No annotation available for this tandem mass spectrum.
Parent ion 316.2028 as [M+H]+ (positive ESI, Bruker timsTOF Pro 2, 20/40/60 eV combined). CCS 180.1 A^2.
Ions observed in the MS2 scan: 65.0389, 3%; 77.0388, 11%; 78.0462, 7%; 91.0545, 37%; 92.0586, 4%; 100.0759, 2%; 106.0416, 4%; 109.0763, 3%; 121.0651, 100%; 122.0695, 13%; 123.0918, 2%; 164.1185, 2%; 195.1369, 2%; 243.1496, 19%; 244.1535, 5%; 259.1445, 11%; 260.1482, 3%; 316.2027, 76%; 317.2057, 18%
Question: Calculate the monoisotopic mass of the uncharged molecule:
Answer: 315.1947
Question: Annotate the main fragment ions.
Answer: 259.1445 C15H19N2O2+; 243.1496 C15H19N2O+; 121.0651 C8H9O+; 109.0763 C6H9N2+; 91.0545 C7H7+; 78.0462 C6H6+; 77.0388 C6H5+
Question: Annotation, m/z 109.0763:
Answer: C6H9N2+
Question: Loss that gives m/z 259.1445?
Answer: C3H7N
Question: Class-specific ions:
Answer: 100.0759 = methylene-morpholinium, 91.0545 = benzyl/tropylium, 77.0388 = phenyl
Question: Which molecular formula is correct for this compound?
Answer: C18H25N3O2
Question: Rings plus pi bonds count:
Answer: 8
Question: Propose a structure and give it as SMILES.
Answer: COc1cccc(Cn2nc(C)c(C3COCCN3C)c2C)c1
